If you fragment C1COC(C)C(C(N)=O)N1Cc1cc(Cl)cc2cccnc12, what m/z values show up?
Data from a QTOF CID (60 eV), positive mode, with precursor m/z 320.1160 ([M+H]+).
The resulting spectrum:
Minor [<5%]: [154.065]
Moderate [5-30%]: [84.045,99.068,114.047,140.050]
Major [>30%]: [141.058,176.027]
